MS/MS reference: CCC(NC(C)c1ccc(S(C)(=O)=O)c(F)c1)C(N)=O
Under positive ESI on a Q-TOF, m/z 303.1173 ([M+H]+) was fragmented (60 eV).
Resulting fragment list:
91.054:100 C7H7+
109.045:76 C7H6F+
139.056:28
95.030:19 C6H4F+
111.061:17
101.039:17 C8H5+
119.050:11
121.045:10 C8H6F+
Ion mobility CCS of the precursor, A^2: 172.2
